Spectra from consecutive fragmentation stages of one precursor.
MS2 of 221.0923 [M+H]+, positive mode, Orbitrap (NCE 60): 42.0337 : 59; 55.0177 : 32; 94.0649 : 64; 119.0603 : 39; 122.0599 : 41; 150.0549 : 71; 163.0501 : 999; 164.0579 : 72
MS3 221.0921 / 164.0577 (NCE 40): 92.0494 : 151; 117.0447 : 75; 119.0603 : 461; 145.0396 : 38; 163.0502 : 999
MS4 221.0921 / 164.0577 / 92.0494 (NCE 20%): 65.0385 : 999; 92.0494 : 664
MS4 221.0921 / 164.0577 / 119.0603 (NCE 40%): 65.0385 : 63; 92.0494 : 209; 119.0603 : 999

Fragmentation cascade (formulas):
C11H13N2O3+, minus C3H5O gives C8H8N2O2+, minus C2H2NO2 gives C6H6N+
C11H13N2O3+, minus C3H5O gives C8H8N2O2+, minus CHO2 gives C7H7N2+
{"formula": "C11H12N2O3", "smiles": "CN1CCC(=O)Nc2cc(C(=O)O)ccc21", "name": "1-methyl-4-oxo-2,3,4,5-tetrahydro-1H-1,5-benzodiazepine-7-carboxylic acid"}
